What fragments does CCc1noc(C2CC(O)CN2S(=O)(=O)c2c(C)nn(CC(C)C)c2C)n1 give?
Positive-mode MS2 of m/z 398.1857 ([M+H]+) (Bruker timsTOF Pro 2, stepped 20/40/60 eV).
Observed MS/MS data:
151.1235 31 C9H15N2+
159.0228 205
215.0859 999
233.0962 61
300.1381 421 C13H22N3O3S+
398.1863 244 C17H28N5O4S+
Ion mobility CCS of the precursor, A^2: 187.8
